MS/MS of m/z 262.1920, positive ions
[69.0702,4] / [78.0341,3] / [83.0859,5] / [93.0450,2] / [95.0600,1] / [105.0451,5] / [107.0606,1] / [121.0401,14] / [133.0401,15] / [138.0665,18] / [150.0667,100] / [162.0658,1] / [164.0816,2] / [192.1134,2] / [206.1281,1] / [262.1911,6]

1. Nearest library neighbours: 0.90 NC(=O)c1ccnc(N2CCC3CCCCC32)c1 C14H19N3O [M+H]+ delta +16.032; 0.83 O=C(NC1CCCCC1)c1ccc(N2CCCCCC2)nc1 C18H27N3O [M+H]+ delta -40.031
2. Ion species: [M+H]+
3. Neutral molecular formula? C15H23N3O
4. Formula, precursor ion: C15H24N3O+
5. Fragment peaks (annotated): 150.0667 C7H8N3O+; 138.0665 C6H8N3O+; 133.0401 C7H5N2O+; 121.0401 C6H5N2O+; 105.0451 C6H5N2+
6. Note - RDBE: 6
7. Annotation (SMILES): CC(C)(C)CC1CCCN1c1cc(C(N)=O)ccn1
8. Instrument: Bruker timsTOF Pro 2
9. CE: 40 eV
10. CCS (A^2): 165.1
